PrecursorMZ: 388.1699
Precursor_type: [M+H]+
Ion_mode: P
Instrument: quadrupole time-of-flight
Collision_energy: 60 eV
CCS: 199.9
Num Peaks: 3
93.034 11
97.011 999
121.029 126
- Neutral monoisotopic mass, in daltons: 387.1617
- Molecular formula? C20H25N3O3S
- Which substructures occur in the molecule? amide; tertiary amine; benzene ring; piperidine; thiophene
- Best-matching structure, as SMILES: NC(=O)COc1ccc(C(=O)NCC2CCN(Cc3cccs3)CC2)cc1
